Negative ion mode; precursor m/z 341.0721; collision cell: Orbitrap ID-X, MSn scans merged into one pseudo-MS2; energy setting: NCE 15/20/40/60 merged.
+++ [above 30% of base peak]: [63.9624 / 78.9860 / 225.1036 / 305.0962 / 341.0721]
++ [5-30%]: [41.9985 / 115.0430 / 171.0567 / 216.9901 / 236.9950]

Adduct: [M+Cl]-
Formula: C15H18N2O3S
Diagnostic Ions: 41.9985 = cyanate
Smiles: c1c[nH]c2cc(C(=O)N3CCCC(S(C)(=O)=O)C3)ccc12
